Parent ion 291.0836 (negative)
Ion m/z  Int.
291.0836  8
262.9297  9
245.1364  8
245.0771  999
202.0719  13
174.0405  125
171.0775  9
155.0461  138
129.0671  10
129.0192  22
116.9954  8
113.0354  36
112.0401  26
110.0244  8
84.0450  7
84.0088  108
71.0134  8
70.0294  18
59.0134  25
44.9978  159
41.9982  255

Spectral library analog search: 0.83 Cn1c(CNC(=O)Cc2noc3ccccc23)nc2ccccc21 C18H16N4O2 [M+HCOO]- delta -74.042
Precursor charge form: [M+HCOO]-
Candidate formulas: C9H14N2O6 (+0.9 ppm), C7H16F2N2O3S (+1.7 ppm), C7H14ClF3N4 (-2.1 ppm), C11H19O2PS (+4.3 ppm), C10H10N6O2 (-4.6 ppm); 12 CHNOPSFCl formulas within 5 ppm
Determine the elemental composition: C9H14N2O6
Formula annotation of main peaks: 245.0771 C9H13N2O6-, 155.0461 C6H7N2O3-, 41.9982 CNO-
Telltale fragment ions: 41.9982 = cyanate
Structure, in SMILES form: OC1C(CO)OC(N2CCC(=O)NC2=O)C1O
Proper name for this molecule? 5,6-Dihydrouridine
Instrument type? Orbitrap ID-X
Which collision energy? stepped or merged NCE 15/20/60
